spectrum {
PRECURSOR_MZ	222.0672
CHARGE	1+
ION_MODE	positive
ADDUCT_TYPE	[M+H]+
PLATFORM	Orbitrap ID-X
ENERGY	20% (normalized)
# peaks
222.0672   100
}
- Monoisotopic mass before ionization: 221.0601
- Anyone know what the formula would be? C10H8FN3O2
- Note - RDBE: 8
